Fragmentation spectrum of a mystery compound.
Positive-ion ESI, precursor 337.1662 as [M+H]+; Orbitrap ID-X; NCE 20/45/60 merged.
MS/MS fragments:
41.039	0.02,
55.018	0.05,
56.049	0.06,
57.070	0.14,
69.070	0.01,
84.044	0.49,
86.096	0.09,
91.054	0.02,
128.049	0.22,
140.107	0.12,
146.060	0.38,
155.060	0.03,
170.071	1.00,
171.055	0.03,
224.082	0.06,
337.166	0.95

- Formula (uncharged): C19H20N4O2
- Canonical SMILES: CC(C)CN1CC(c2nc(-c3nccc4ccccc34)no2)CC1=O
